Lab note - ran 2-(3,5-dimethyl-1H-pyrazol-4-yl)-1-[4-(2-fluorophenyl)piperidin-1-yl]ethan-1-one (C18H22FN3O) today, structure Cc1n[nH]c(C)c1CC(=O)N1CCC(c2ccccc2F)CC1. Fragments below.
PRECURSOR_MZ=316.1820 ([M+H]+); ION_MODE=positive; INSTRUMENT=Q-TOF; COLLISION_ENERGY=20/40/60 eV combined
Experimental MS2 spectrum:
68.0496:5[C4H6N+] 109.0453:4[C7H6F+] 109.0765:80[C6H9N2+] 135.0610:2[C9H8F+] 137.0715:4[C7H9N2O+] 180.1190:29[C11H15FN+] 316.1828:100[C18H23FN3O+]
